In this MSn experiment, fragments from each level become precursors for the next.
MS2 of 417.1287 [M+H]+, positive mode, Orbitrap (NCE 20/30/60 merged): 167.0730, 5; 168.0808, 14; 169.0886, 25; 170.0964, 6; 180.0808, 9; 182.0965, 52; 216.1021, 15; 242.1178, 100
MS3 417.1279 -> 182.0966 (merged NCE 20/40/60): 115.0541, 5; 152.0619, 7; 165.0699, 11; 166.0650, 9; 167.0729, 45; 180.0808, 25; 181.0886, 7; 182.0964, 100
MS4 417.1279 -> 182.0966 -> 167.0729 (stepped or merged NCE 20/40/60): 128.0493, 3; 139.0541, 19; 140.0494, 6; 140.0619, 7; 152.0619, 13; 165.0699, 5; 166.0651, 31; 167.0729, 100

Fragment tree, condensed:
C21H22FN2O4S+ -(C8H10FNO4S)-> C13H12N+ -(CH3)-> C12H9N+
FORMULA	C21H21FN2O4S
CLASS	Organoheterocyclic compounds > Indoles and derivatives > Carbazoles
SMILES	c1cc(S(=O)(=O)NC2CCc3c(c4ccccc4n3CCC(=O)O)C2)ccc1F
NAME	Ramatroban
